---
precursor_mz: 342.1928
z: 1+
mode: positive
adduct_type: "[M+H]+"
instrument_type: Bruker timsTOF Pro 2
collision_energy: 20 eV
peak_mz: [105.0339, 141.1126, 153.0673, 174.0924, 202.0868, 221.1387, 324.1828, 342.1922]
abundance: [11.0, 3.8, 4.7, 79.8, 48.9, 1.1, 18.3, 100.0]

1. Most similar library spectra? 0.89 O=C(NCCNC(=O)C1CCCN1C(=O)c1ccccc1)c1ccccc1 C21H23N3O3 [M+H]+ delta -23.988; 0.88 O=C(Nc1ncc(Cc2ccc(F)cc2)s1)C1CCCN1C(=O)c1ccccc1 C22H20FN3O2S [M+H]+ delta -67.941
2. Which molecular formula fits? C18H23N5O2
3. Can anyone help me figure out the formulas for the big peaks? 324.1828 C18H22N5O+, 202.0868 C12H12NO2+, 174.0924 C11H12NO+, 153.0673 C7H9N2O2+, 141.1126 C6H13N4+, 105.0339 C7H5O+
4. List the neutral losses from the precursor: H2O (water) to 324.1828
5. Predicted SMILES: CC(C)n1cnnc1CNC(=O)C1CCCN1C(=O)c1ccccc1
